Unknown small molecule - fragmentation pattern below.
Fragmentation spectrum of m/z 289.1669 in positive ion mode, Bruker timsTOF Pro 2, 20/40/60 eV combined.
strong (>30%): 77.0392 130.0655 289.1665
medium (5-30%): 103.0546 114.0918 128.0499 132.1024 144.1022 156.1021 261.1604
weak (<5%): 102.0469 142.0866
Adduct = [M+H]+
Neutral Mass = 288.1586
Precursor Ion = C15H21N4O2+
Fragments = 144.1022 C7H14NO2+; 142.0866 C7H12NO2+; 132.1024 C6H14NO2+; 114.0918 C6H12NO+; 77.0392 C6H5+
Diagnostic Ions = 77.0392 = phenyl
Formula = C15H20N4O2
Smiles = CC1(CO)COCCN1Cc1cn(-c2ccccc2)nn1
